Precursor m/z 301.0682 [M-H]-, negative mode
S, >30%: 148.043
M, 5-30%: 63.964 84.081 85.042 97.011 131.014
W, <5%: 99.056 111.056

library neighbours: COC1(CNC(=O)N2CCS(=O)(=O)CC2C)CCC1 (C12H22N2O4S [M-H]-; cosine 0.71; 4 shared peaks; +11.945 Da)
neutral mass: 302.0759
formula: C12H18N2O3S2
fragments: 148.043 C5H10NO2S-, 99.056 C4H7N2O-, 97.011 C5H5S-, 85.042 C3H5N2O-, 84.081 C5H10N-, 63.964 O2S-
groups: sulfone; urea; thiophene
smiles: CC1CS(=O)(=O)CCN1C(=O)NCCc1cccs1
instrument: Bruker timsTOF Pro 2
collision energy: 40 eV
ccs: 167.5
